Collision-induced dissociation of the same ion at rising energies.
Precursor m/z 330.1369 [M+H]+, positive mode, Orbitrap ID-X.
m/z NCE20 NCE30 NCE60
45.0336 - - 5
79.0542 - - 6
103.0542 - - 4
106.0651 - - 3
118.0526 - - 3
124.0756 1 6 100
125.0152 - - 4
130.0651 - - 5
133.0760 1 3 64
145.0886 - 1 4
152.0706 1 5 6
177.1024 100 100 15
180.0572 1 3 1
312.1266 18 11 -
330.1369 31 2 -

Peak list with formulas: 312.1266 C18H19ClN3+, 177.1024 C10H13N2O+, 133.0760 C8H9N2+. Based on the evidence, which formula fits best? C18H20ClN3O. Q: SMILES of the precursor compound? CCc1ccnc(C(=O)N2CCNC(c3ccc(Cl)cc3)C2)c1.
